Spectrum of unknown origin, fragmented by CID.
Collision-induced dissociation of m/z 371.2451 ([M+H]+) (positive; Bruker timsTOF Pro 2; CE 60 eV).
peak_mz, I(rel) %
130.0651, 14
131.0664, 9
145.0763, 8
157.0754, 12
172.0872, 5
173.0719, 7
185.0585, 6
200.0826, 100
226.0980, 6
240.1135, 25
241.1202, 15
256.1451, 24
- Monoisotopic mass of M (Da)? 370.2369
- What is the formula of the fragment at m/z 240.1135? C14H14N3O+
- What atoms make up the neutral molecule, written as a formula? C21H30N4O2
- Unsaturation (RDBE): 9
- What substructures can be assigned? alcohol; urea; benzene ring; piperidine; pyrazole
- Annotated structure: Cc1c(C(C)(C)C)nn(-c2ccccc2)c1NC(=O)N1CCC(C)(O)CC1
- Chemical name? N-(3-tert-butyl-4-methyl-1-phenyl-1H-pyrazol-5-yl)-4-hydroxy-4-methylpiperidine-1-carboxamide
